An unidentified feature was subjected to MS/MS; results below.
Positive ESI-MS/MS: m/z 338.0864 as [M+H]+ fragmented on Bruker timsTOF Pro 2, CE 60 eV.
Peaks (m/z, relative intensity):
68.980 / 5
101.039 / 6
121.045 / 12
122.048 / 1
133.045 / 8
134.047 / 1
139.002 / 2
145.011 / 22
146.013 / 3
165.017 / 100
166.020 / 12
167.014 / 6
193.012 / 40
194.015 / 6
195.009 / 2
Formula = C16H16FNO4S
Groups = carboxylic acid; amide; benzene ring; morpholine; thiophene; aryl fluoride
Smiles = Cc1c(C(=O)N2CCOC(CC(=O)O)C2)sc2ccc(F)cc12
